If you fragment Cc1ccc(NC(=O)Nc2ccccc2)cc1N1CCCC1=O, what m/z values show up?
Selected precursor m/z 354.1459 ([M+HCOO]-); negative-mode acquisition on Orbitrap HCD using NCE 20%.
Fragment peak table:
44.9976|6 92.0499|32 189.1023|100 215.0816|8 308.1394|79
